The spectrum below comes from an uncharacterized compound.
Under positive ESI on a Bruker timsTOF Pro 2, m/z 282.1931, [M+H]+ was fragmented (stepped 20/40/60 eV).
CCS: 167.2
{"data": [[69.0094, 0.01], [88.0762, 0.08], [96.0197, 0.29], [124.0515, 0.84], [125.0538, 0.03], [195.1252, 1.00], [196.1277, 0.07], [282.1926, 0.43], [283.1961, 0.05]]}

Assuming [M+H]+, subtracting the adduct gives 282.1931 - 1.0073 = 281.1858 Da for the neutral.
formula_candidates=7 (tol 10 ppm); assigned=C13H23N5O2; error=+2.3 ppm; rdbe=5
Fragments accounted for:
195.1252 C9H15N4O+, loss of morpholine (C4H9NO)
124.0515 C5H6N3O+, loss of C8H18N2O
96.0197 C3H2N3O+, loss of C10H22N2O
88.0762 C4H10NO+, loss of C9H14N4O
Likely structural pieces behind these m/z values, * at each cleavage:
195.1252 *C(C)(C)CNC(=O)c1cnn(CC)n1
124.0515 *C(=O)c1cnn(CC)n1
96.0197 *C(=O)c1cnn(*)n1
88.0762 *N1CCOCC1
Confirmed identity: 2-ethyl-N-[2-methyl-2-(morpholin-4-yl)propyl]-2H-1,2,3-triazole-4-carboxamide, C13H23N5O2, CCn1ncc(C(=O)NCC(C)(C)N2CCOCC2)n1
